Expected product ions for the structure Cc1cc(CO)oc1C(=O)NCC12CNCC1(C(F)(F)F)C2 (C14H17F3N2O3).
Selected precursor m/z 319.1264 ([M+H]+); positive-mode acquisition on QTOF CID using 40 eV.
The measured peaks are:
m/z 83.0498   13% <C5H7O+> | 94.0658   4% | 95.0732   3% <C6H9N+> | 138.0555   10% | 139.0394   100% <C7H7O3+> | 144.0624   9% <C7H8F2N+> | 156.0659   4% <C7H10NO3+> | 164.0685   43% <C7H9F3N+>.
